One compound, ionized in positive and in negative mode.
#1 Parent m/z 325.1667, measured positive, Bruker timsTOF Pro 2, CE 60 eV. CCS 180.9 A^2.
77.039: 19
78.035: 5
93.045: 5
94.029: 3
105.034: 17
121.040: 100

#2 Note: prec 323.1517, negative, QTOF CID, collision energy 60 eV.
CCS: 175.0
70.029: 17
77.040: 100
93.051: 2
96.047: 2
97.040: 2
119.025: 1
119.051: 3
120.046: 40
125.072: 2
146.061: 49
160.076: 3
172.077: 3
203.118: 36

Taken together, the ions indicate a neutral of 324.1594 from 325.1667 as [M+H]+; 324.1590 from 323.1517 as [M-H]-.
What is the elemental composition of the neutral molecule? C18H20N4O2
What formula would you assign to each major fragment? from the [M-H]- precursor, 203.118 C12H15N2O-, 146.061 C9H8NO-, 120.046 C7H6NO-, 77.040 C6H5-, 70.029 C3H4NO-
Translate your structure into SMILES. O=C(NC1CCN(C(=O)Nc2cccnc2)CC1)c1ccccc1
Name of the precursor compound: 4-benzamido-N-(pyridin-3-yl)piperidine-1-carboxamide
